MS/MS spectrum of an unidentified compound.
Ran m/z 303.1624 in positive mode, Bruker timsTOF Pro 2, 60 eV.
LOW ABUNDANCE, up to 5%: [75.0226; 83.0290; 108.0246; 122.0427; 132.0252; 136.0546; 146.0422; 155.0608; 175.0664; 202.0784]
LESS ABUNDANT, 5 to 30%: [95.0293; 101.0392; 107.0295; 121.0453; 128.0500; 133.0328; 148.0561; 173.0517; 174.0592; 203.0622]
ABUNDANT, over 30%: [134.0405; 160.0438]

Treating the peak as [M+H]+ leaves a neutral of 303.1624 - 1.0073 = 302.1551 Da.
Exam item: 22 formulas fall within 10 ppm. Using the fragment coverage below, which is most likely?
C15H26O4S -0.2 ppm, 26%
C16H19FN4O +2.8 ppm, 95%
C9H16F2N10 +7.9 ppm, 85%
C11H22N6O2S +8.7 ppm, 70%
Looks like C16H19FN4O is the answer: fragments fit, +2.8 ppm, RDBE 9.
My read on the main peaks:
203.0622 C11H8FN2O+, loss of C5H12N2
202.0784 C11H9FN3+, loss of C5H11NO
175.0664 C10H8FN2+, loss of C6H12N2O
174.0592 C10H7FN2+, loss of C6H13N2O
173.0517 C10H6FN2+, loss of C6H14N2O
160.0438 C9H5FN2+, loss of C7H15N2O
155.0608 C10H7N2+, loss of C6H13FN2O
146.0422 C9H5FN+, loss of C7H15N3O
95.0293 C6H4F+, loss of C10H16N4O
Substructures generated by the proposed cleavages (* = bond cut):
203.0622 *C(=O)c1cc(C)n(-c2ccc(F)cc2)n1
175.0664 *c1cc(C)n(-c2ccc(F)cc2)n1
174.0592 *c1cc(C)n(-c2ccc(F)cc2)n1
173.0517 *c1cc(C)n(-c2ccc(F)cc2)n1
Identified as Cc1cc(C(=O)N2CCNC(C)C2)nn1-c1ccc(F)cc1 (molecular formula C16H19FN4O).
